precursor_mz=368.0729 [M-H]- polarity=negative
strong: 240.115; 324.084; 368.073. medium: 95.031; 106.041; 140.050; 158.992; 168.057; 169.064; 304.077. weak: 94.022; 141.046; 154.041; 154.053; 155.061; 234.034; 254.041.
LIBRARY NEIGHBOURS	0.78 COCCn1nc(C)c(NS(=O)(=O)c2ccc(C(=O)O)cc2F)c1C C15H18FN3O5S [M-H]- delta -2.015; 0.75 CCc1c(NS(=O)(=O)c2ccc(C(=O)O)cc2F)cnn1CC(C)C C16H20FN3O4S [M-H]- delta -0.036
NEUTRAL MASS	369.0795
FORMULA	C15H16FN3O5S
GROUPS	carboxylic acid; sulfonamide; benzene ring; pyrazole; aryl fluoride
SMILES	Cc1c(NS(=O)(=O)c2ccc(C(=O)O)cc2F)cnn1C1CCOC1
INSTRUMENT	Bruker timsTOF Pro 2
COLLISION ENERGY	stepped 20/40/60 eV
CCS	178.8
